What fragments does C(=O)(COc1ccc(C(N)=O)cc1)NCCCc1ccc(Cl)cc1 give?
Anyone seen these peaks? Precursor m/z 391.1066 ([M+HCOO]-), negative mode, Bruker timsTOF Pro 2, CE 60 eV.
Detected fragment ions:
above 30% of base peak	93.034 [C6H5O-]; 135.057; 136.040 [C7H6NO2-]
5-30%	118.030 [C7H4NO-]; 120.046 [C7H6NO-]
below 5%	92.051 [C6H6N-]
